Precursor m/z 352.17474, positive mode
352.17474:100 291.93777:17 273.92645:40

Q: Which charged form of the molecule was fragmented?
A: [M+Na]+
Q: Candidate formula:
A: C17H23N5O2
Q: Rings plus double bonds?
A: 9
Q: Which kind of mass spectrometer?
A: Orbitrap ID-X
Q: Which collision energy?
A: NCE 20
